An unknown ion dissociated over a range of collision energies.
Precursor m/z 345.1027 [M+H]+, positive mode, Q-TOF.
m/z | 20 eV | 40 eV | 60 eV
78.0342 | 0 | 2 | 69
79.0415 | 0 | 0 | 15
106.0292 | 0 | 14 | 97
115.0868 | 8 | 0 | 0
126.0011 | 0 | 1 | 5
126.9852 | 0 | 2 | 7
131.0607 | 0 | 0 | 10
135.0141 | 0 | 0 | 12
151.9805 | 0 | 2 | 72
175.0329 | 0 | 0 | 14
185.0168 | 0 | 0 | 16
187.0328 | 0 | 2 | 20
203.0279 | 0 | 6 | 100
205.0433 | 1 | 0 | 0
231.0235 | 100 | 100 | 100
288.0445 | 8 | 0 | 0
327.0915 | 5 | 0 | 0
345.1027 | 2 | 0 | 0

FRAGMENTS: 231.0235 C11H7N2O2S+, 203.0279 C10H7N2OS+, 187.0328 C10H7N2S+, 185.0168 C10H5N2S+, 175.0329 C9H7N2S+, 151.9805 C6H2NO2S+, 106.0292 C6H4NO+, 79.0415 C5H5N+
FORMULA: C16H16N4O3S
SMILES: C(=O)(NCC(=O)NC1CC1)c1sccc1NC(=O)c1ccncc1
